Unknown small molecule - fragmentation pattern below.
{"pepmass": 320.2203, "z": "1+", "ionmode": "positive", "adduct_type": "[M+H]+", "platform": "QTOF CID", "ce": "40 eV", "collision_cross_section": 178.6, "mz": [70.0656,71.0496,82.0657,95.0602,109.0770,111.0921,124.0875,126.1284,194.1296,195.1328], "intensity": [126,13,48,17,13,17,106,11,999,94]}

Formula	C15H25N7O
Smiles	n1nc(CN2CCCC2c2noc(C(C)C)n2)n(CCCC)n1
